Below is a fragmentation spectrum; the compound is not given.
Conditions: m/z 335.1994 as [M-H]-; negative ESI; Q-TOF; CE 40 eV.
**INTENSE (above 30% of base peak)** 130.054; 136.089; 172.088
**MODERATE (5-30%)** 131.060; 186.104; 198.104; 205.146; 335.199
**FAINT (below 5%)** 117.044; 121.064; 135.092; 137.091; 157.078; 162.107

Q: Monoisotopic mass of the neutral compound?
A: 336.2062
Q: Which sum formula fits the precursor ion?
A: C19H23N6-
Q: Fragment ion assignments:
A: 205.146 C11H17N4-, 186.104 C11H12N3-, 172.088 C10H10N3-, 136.089 C7H10N3-, 130.054 C8H6N2-
Q: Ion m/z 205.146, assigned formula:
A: C11H17N4-
Q: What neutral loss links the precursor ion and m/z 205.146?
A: C8H6N2
Q: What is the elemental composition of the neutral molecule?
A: C19H24N6
Q: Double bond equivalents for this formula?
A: 11
Q: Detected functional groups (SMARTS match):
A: tertiary amine; benzene ring; piperazine; imidazole; pyrimidine
Q: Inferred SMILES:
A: CC(C)c1cc(N2CCN(Cc3nc4ccccc4[nH]3)CC2)ncn1
